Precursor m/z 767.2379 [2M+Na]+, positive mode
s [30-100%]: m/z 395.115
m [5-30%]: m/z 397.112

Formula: C20H21ClN2O3
Instrument: Bruker timsTOF Pro 2
Collision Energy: 20/40/60 eV combined
Ccs: 273.0
